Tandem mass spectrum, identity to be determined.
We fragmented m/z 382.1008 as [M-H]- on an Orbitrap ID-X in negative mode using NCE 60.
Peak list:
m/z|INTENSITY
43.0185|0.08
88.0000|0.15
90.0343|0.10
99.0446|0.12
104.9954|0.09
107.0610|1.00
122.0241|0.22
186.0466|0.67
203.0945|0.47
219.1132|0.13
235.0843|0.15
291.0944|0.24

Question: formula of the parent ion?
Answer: C17H15F3N3O4-
Question: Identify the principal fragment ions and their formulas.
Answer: 203.0945 C12H13NO2-, 99.0446 C5H7O2-, 90.0343 C6H4N-, 43.0185 C2H3O-
Question: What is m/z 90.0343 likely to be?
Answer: C6H4N-
Question: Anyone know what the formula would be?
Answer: C17H16F3N3O4
Question: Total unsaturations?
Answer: 10
Question: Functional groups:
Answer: carboxylic acid, amide, benzene ring, pyrazole, trifluoromethyl
Question: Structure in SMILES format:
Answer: O=C(O)c1cnn(-c2cccc(NC(=O)C3CCCOC3)c2)c1C(F)(F)F
